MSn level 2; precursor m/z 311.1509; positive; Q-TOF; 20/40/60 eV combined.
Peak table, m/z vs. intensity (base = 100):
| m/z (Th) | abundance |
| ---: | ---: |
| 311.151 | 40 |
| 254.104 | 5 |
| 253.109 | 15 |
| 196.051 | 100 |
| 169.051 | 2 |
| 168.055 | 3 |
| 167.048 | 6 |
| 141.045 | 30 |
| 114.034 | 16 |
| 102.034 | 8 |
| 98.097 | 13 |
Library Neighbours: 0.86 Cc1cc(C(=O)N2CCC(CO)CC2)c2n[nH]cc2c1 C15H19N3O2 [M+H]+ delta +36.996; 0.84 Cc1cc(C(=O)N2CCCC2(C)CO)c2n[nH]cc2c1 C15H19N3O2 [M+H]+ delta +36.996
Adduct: [M+H]+
Candidate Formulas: C17H18N4O2 (+2.1 ppm), C14H22ClF3N2 (+4.1 ppm), C9H23ClN8S (-6.0 ppm), C16H22O6 (+6.4 ppm); 33 CHNOPSFCl formulas within 10 ppm
Formula: C17H18N4O2
Fragments: 253.109 C14H13N4O+, 196.051 C11H6N3O+, 141.045 C9H5N2+
Smiles: CC1CN(C(=O)c2ccn(-c3cccc(C#N)c3)n2)CCCO1
